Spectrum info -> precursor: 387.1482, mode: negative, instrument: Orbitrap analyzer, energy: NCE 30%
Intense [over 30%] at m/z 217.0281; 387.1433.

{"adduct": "[M-H]-", "neutral_mass": "388.1554", "formula": "C21H25ClN2O3", "precursor_ion": "C21H24ClN2O3-", "class": "Benzenoids > Benzene and substituted derivatives > Benzylethers", "groups": "carboxylic acid, tertiary amine, benzene ring, pyridine, piperidine, aryl chloride", "smiles": "O=C(O)CCCN1CCC(OC(c2ccc(Cl)cc2)c2ccccn2)CC1", "name": "Bepotastine"}
